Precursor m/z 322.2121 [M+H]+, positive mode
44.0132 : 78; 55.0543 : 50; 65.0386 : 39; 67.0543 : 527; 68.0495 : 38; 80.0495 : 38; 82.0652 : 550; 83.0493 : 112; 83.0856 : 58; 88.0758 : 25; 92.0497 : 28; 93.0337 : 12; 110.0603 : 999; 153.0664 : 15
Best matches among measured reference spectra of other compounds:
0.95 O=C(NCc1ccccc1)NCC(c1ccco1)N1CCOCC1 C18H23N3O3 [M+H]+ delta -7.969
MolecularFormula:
C17H27N3O3
Structural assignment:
O=C(NCC(c1ccco1)N1CCOCC1)NC1CCCCC1
Instrument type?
Orbitrap ID-X
Which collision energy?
NCE 60
